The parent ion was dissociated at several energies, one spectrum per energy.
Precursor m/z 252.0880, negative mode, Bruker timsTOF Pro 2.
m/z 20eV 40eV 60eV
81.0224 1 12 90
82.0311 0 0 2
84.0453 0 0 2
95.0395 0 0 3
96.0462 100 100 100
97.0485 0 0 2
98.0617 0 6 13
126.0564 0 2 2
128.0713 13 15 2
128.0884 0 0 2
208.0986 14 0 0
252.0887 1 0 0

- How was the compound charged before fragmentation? [M-H]-
- Exercise: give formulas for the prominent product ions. 208.0986 C11H14NO3-; 128.0713 C6H10NO2-; 98.0617 C5H8NO-; 96.0462 C5H6NO-; 81.0224 C4H3NO-
- Formula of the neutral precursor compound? C12H15NO5
- Inferred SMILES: O=C(CC1CCOC1)NCc1ccc(C(=O)O)o1
